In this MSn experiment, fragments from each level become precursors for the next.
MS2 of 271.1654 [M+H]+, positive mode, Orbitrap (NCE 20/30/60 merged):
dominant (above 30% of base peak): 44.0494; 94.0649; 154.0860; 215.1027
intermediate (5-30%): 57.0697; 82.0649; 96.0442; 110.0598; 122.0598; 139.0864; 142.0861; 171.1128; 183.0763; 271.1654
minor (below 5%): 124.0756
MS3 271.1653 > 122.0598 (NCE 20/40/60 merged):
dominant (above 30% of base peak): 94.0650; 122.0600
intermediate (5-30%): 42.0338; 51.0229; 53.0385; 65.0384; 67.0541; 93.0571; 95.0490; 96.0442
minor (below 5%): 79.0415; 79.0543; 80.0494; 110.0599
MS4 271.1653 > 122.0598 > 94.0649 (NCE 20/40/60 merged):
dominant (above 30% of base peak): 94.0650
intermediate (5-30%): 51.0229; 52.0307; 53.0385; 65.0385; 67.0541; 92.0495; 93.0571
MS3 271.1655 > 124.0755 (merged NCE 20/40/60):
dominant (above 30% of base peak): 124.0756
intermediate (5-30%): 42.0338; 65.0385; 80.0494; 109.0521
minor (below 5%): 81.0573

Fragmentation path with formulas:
C13H23N2O4+ -(C6H15NO3)-> C7H8NO+ -(CO)-> C6H8N+
C13H23N2O4+ -(C6H13NO3)-> C7H10NO+
Question: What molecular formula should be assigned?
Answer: C13H22N2O4
Question: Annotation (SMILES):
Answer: COC(=O)C1CNCC12CN(C(=O)OC(C)(C)C)C2
